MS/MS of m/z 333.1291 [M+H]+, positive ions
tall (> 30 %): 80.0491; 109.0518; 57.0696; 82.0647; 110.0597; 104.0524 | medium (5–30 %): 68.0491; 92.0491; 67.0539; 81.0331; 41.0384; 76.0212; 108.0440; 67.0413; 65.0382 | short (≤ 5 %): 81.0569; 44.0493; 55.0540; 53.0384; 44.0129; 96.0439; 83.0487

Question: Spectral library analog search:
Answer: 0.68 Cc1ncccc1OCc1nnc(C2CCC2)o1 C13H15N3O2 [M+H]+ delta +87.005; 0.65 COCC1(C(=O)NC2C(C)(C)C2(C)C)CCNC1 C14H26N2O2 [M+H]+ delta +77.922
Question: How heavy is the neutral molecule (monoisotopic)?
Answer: 332.1228
Question: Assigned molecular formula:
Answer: C14H24N2O3S2
Question: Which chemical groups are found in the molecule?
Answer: tertiary amine; sulfonamide; thioether; furan
Question: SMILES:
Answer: S(=O)(=O)(CC(C)C)NCC(c1ccoc1)N1CCSCC1
Question: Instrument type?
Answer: Orbitrap ID-X
Question: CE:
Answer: NCE 60%
